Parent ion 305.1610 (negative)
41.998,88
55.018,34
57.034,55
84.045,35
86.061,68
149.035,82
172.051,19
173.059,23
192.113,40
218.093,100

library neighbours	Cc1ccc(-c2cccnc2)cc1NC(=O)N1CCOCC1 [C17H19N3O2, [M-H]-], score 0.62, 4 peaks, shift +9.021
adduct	[M-H]-
neutral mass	306.1692
candidate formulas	C9H23N8O2P (+0.4 ppm), C10H22F4N4O2 (+1.3 ppm), C13H24F2N4S (-2.3 ppm), C15H22N4O3 (-3.0 ppm), C13H21F3N4O (+5.0 ppm); 9 CHNOPSFCl formulas within 5 ppm
formula	C15H22N4O3
precursor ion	C15H21N4O3-
smiles	Cc1nc(N2CCOCC2)ccc1NC(=O)N1CC(CO)C1
instrument	Orbitrap ID-X
collision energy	NCE 45%
